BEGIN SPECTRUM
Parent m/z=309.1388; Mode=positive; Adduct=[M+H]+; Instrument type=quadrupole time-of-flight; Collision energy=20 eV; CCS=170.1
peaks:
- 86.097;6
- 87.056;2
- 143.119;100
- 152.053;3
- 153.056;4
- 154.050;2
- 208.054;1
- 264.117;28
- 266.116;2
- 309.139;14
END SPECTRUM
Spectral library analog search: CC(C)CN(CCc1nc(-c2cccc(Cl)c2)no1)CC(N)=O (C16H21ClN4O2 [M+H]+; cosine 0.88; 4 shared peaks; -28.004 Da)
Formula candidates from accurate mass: C14H20N4O2S (+2.7 ppm), C13H22ClFN2O3 (+4.0 ppm), C9H20F4N4OS (+6.9 ppm); 35 CHNOPSFCl formulas within 10 ppm
MolecularFormula: C14H20N4O2S
Major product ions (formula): 264.117 C13H18N3OS+, 143.119 C7H15N2O+, 86.097 C5H12N+
What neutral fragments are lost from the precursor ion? CH3NO (formamide (or NH3 + CO)) to 264.117
Candidate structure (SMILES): CC(C)CN(CCC(=O)Nc1sccc1C#N)CC(N)=O
What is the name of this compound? 3-[(carbamoylmethyl)(2-methylpropyl)amino]-N-(3-cyanothiophen-2-yl)propanamide
